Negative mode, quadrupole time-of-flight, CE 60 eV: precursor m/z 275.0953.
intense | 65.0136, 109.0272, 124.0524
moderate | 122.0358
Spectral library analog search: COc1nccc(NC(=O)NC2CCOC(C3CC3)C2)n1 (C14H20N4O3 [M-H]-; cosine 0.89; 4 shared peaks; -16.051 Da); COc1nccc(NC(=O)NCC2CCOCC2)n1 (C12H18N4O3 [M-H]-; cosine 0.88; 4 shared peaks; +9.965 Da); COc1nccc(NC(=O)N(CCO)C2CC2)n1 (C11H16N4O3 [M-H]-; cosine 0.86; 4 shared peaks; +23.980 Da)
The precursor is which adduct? [M-H]-
Which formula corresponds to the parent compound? C13H13FN4O2
Which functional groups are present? methoxy, urea, benzene ring, pyrimidine, aryl fluoride
Structure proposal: COc1nccc(NC(=O)NCc2cccc(F)c2)n1
